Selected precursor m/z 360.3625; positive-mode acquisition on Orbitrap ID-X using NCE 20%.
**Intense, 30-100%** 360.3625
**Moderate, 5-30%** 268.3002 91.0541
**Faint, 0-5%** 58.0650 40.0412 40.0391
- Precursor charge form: [M]+
- Proposed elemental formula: C25H46N+
- The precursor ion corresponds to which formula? C25H46N+
- Top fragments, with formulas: 268.3002 C18H38N+, 91.0541 C7H7+
- Assign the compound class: Phenylmethylamines
- Substructures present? quaternary ammonium, benzene ring, long alkyl chain
- Any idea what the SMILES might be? CCCCCCCCCCCCCCCC[N+](C)(C)Cc1ccccc1
- Compound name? Cetalkonium
